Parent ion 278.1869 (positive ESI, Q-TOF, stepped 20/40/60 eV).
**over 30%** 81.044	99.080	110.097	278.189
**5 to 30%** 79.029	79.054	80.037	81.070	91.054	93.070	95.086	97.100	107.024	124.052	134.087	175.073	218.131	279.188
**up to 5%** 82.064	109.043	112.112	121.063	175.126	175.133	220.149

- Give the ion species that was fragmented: [M+H]+
- Suggest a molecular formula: C15H23N3O2
- SMILES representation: CCCOC1(CNC(=O)c2cnccn2)CCCCC1
